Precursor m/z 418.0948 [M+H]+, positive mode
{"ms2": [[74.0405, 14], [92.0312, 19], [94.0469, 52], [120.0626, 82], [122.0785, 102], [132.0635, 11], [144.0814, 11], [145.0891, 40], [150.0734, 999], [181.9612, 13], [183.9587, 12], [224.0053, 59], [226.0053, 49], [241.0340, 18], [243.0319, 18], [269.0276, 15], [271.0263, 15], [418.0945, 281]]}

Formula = C17H22BrF2N3O2
Precursor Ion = C17H23BrF2N3O2+
Fragments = 150.0734 C6H10F2NO+; 145.0891 C10H11N+; 122.0785 C5H10F2N+; 120.0626 C5H8F2N+; 94.0469 C3H6F2N+
Smiles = O=C(NC1CCN(c2ccccc2Br)C1)C1COCCN1CC(F)F
Instrument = Bruker timsTOF Pro 2
Collision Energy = stepped 20/40/60 eV
Ccs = 182.8
